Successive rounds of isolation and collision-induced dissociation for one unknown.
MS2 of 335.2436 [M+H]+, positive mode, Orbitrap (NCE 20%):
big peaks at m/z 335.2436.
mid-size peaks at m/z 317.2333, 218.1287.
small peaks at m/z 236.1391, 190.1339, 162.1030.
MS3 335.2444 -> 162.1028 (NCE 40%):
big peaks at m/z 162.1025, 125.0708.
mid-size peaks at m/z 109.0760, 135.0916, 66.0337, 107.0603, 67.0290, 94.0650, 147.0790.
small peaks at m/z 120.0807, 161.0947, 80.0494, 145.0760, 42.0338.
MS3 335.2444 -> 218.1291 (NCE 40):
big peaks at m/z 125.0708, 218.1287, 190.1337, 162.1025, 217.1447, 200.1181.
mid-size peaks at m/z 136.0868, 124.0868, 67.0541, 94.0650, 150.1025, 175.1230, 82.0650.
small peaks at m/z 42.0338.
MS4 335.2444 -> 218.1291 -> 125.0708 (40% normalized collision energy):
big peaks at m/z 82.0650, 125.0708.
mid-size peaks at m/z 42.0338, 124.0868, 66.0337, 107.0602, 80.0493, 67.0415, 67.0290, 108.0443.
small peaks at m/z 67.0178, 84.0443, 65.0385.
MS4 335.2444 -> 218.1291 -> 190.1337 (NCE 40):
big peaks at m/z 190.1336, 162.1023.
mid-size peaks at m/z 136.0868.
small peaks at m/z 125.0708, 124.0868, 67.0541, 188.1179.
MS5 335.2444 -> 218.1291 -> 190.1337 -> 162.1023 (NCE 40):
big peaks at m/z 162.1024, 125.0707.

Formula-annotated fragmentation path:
C18H31N4O2+ -(C9H19NO2)-> C9H12N3+
C18H31N4O2+ -(C6H15NO)-> C12H16N3O+ -(C6H7N)-> C6H9N2O+
C18H31N4O2+ -(C6H15NO)-> C12H16N3O+ -(CO)-> C11H16N3+ -(C2H4)-> C9H12N3+
Molecular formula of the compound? C18H30N4O2. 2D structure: CCC(C)C(CO)NC(=O)C1CCCN(c2nc(C)cc(C)n2)C1.
